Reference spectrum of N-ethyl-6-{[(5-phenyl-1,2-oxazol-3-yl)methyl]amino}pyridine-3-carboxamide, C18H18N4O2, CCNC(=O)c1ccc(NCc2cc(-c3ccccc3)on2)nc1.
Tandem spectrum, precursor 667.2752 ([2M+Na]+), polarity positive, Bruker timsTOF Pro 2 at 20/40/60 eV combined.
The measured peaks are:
345.132, 1.00; 296.138, 0.05; 178.095, 0.04; 107.060, 0.05
CCS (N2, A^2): 255.2
